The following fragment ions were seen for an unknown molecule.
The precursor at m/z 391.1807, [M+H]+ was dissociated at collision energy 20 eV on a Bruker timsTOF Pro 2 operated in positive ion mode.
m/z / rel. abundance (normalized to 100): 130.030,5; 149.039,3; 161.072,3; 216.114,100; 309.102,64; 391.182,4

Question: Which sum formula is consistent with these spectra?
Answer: C19H26N4O3S
Question: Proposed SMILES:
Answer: CN(C1CCCCC1)S(=O)(=O)N1CCN(C(=O)c2cccc(C#N)c2)CC1
